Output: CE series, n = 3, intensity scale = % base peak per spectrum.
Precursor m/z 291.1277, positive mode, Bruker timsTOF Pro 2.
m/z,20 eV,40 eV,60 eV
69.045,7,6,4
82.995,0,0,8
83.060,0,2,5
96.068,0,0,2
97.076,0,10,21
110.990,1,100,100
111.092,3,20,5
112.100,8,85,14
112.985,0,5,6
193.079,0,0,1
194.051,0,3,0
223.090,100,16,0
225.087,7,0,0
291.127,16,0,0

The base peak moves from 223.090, C11H15N2OS+, at the lowest energy to 110.990, C5H3OS+, at the highest.
{"adduct": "[M+H]+", "fragments": "223.090 C11H15N2OS+; 112.100 C6H12N2+; 111.092 C6H11N2+; 110.990 C5H3OS+; 97.076 C5H9N2+", "formula": "C14H18N4OS", "smiles": "CCN1CCN(C(=O)c2cccs2)CC1c1ncc[nH]1"}
